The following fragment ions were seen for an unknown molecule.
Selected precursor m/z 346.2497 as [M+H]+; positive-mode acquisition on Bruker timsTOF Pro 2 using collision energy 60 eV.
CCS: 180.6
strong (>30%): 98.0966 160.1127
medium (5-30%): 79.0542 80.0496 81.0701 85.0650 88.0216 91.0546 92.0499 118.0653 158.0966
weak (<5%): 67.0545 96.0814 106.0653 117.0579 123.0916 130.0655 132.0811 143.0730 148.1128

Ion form [M+H]+; neutral M computed as 346.2497 - 1.0073 = 345.2424.
Got 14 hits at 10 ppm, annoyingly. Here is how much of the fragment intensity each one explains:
C13H31N9S +0.3 ppm, 65%
C20H31N3O2 +2.3 ppm, 96%
C13H28FN9O +6.8 ppm, 73%
C25H31N -9.3 ppm, 85%
The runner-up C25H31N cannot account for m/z 85.0650, which C20H31N3O2 explains as C5H9O+.
The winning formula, C20H31N3O2, shows a +2.3 ppm deviation and RDBE 7.
MS2 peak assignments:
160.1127 C11H14N+, loss of C9H18N2O2
118.0653 C8H8N+, loss of C12H24N2O2
98.0966 C6H12N+, loss of C14H20N2O2
92.0499 C6H6N+, loss of C14H26N2O2
91.0546 C7H7+, loss of C13H25N3O2
85.0650 C5H9O+, loss of C15H23N3O
81.0701 C6H9+, loss of C14H23N3O2
Which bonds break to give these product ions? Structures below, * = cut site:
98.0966 *C1CCCN(*)CC1
92.0499 *Cc1ccccn1
85.0650 *C1CCCCO1
Answer: C20H31N3O2, CN(Cc1ccccn1)C1CCCN(C(=O)CC2CCCCO2)CC1
